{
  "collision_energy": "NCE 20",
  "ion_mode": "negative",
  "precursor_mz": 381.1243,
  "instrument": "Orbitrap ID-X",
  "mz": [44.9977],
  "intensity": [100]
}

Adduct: [M+HCOO]-
Neutral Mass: 336.1256
Formula: C15H20N4O3S
Smiles: CCOc1ccc(S(=O)(=O)N2CCC(n3ccnn3)CC2)cc1
